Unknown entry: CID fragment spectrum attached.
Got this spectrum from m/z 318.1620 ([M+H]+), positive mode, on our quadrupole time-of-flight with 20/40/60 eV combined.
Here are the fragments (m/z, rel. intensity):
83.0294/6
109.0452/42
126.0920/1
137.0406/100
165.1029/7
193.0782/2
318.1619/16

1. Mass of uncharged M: 317.1540
2. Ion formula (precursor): C17H21FN3O2+
3. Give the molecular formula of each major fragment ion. 137.0406 C8H6FO+; 109.0452 C7H6F+
4. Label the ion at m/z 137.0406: C8H6FO+
5. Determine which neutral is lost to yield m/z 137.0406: C9H15N3O
6. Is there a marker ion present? 109.0452 = fluorobenzyl
7. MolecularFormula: C17H20FN3O2
8. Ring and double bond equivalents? 9
9. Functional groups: amide, benzene ring, aryl fluoride
10. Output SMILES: Cc1nnc(CC2CCC(NC(=O)c3ccc(F)cc3C)C2)o1
